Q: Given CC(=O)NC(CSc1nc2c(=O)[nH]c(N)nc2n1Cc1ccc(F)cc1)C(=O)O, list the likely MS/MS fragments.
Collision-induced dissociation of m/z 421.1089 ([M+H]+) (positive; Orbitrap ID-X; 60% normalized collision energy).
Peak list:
42.0336|0.02 [C2H4N+] 56.0492|0.10 [C3H6N+] 84.0439|0.31 [C4H6NO+] 88.0388|0.07 [C3H6NO2+] 109.0443|1.00 [C7H6F+] 130.0494|0.10 [C5H8NO3+]
